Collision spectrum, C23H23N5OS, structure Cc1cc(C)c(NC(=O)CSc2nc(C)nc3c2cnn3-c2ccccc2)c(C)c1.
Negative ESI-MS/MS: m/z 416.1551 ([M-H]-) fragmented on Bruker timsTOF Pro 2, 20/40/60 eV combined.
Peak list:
342.1740;100
416.1556;90
241.0558;44
239.0402;32
255.0715;19
141.0459;18
225.0787;15
209.0826;13
228.0601;13
213.0366;13
198.0130;11
117.0465;7
281.0505;6
253.0535;5
221.0838;4
81.9755;3
Collision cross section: 209.6
